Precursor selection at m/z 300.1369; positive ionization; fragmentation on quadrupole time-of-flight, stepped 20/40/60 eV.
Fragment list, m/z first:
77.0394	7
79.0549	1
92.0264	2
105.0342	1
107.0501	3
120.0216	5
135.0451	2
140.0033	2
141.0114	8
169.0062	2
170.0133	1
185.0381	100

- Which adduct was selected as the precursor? [M+H]+
- Molecular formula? C15H22ClNO3
- What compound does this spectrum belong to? [(3-chloro-4,5-dimethoxyphenyl)methyl][1-(oxolan-2-yl)ethyl]amine
- Which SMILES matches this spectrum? COc1cc(CNC(C)C2CCCO2)cc(Cl)c1OC
